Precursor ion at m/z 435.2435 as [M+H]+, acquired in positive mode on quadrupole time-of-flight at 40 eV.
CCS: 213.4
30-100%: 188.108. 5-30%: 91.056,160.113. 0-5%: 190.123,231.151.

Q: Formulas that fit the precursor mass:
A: C22H34N4O3S (+2.4 ppm), C20H36FN2O5P (+3.8 ppm), C15H34F3N6O3P (-4.6 ppm), C22H31FN4O4 (+7.6 ppm), C22H37F2O4P (-8.1 ppm); 100 CHNOPSFCl formulas within 10 ppm
Q: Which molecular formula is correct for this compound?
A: C22H34N4O3S
Q: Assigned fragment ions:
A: 188.108 C12H14NO+; 160.113 C11H14N+; 91.056 C7H7+
Q: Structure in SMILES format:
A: O=C(c1ccc(CN2CCN(S(=O)(=O)N3CCCCCC3)CC2)cc1)N1CCCC1
